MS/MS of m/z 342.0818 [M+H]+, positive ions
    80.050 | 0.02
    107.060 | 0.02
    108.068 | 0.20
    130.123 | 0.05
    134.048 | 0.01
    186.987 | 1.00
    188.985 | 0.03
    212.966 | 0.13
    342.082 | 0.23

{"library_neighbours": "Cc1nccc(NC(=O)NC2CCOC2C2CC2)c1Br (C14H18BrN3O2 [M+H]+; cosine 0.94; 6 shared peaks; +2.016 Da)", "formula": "C14H20BrN3O2", "smiles": "Cc1nccc(NC(=O)NCC2(C)CCCCO2)c1Br", "name": "3-(3-bromo-2-methylpyridin-4-yl)-1-[(2-methyloxan-2-yl)methyl]urea", "instrument": "Bruker timsTOF Pro 2", "collision_energy": "stepped 20/40/60 eV", "ccs": "169.2"}
